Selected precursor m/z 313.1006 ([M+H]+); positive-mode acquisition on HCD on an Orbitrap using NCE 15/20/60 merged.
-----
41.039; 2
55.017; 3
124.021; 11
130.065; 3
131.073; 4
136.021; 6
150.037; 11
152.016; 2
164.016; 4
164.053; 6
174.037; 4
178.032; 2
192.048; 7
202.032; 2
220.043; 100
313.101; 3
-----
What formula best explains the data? C17H16N2O2S
Precursor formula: C17H17N2O2S+
Give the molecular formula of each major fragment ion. 220.043 C11H10NO2S+, 192.048 C10H10NOS+, 164.053 C9H10NS+, 150.037 C8H8NS+, 124.021 C6H6NS+
Proposed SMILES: O=C(CC1CSc2ccccc2NC1=O)Nc1ccccc1
